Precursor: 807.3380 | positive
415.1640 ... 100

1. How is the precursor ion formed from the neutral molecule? [2M+Na]+
2. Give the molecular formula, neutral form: C23H24N2O4
3. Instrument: Bruker timsTOF Pro 2
4. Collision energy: 20 eV
5. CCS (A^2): 269.5
